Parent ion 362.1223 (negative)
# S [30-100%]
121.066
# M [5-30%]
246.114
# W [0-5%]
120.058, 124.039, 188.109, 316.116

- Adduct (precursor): [M+HCOO]-
- Which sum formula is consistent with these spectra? C15H18F3NO3
- Major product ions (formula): 246.114 C14H16NO3-; 121.066 C8H9O-
- Structure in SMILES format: Cc1cccc(C)c1OCC(=O)N1CCC(O)(C(F)(F)F)C1
- Instrument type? Bruker timsTOF Pro 2
- CE: 20/40/60 eV combined
- CCS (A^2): 188.3
